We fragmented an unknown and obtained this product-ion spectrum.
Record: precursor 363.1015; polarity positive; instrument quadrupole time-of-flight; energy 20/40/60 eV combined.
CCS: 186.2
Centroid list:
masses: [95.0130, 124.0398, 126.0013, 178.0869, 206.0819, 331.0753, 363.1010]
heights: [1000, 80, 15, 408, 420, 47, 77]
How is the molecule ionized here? [M+H]+. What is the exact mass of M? 362.0936. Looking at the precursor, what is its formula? C17H19N2O5S+. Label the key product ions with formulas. 206.0819 C11H12NO3+, 178.0869 C10H12NO2+, 95.0130 C5H3O2+. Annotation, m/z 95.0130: C5H3O2+. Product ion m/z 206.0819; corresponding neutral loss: C6H7NO2S. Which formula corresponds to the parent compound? C17H18N2O5S. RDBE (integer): 10. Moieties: ester; amide; methoxy; piperidine; furan; thiophene. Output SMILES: c1cc(NC(=O)C2CCN(C(=O)c3ccco3)CC2)c(C(=O)OC)s1.
